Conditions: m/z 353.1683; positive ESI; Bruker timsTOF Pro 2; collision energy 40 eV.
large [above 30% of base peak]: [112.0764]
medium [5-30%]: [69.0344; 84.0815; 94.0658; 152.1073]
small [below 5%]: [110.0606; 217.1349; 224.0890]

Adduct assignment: [M+H]+
Molecular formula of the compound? C18H22F2N2O3
Note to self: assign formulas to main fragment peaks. 224.0890 C12H12F2NO+, 152.1073 C9H14NO+, 112.0764 C6H10NO+, 84.0815 C5H10N+, 69.0344 C4H5O+
Suggested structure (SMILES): O=C(Nc1ccc(C)c(OC(F)F)c1)C1CCN(C(=O)C2CC2)CC1
